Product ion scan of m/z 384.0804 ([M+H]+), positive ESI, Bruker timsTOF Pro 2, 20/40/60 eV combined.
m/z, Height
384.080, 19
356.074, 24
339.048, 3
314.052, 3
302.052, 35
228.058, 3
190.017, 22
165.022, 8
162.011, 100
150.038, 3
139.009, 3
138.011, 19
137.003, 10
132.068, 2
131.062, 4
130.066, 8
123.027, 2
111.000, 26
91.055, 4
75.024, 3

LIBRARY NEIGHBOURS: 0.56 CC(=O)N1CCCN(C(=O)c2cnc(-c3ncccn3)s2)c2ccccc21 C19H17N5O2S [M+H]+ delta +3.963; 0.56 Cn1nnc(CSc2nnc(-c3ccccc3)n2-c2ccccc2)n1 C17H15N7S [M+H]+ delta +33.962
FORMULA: C17H14ClN7S
PRECURSOR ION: C17H15ClN7S+
RDBE: 14
SMILES: Cc1ccc(-n2c(SCc3nnn[nH]3)nnc2-c2cccc(Cl)c2)cc1
